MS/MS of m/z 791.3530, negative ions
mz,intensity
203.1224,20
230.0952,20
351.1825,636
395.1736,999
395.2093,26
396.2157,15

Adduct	[2M-H]-
Formula	C21H24N4O4
Smiles	CCc1ccccc1NC(=O)CN1CCN(C(=O)c2ccc(C(=O)O)nc2)CC1
Name	5-(4-{[(2-ethylphenyl)carbamoyl]methyl}piperazine-1-carbonyl)pyridine-2-carboxylic acid
Instrument	Bruker timsTOF Pro 2
Collision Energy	40 eV
